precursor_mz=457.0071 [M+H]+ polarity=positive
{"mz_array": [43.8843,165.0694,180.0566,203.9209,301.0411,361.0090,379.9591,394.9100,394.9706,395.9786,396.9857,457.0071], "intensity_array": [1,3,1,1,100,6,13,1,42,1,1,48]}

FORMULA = C17H15BrClFN4O3
PRECURSOR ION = C17H16BrClFN4O3+
FRAGMENTS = 394.9706 C15H10BrClFN4O+; 379.9591 C15H9BrClFN3O+; 361.0090 C15H11BrFN4O+
GROUPS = amide; alcohol; aniline nitrogen; benzene ring; imidazole; aryl fluoride; aryl chloride
SMILES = Cn1cnc2c(F)c(Nc3ccc(Br)cc3Cl)c(C(=O)NOCCO)cc21
NAME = Selumetinib
INSTRUMENT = Orbitrap ID-X
COLLISION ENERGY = NCE 20%
